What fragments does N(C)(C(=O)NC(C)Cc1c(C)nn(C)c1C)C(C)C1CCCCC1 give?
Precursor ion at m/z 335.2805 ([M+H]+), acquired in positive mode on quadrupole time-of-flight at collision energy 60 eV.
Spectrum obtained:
strong (>30%): 69.070 [C5H9+] 123.092 [C7H11N2+] 151.124 [C9H15N2+]
medium (5-30%): 82.065 [C5H8N+] 94.066 [C6H8N+] 95.073 [C6H9N+] 109.076 [C6H9N2+] 111.092 [C6H11N2+] 121.077 [C7H9N2+] 135.092 [C8H11N2+] 136.100 [C8H12N2+] 194.129 [C10H16N3O+]
CCS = 184.5
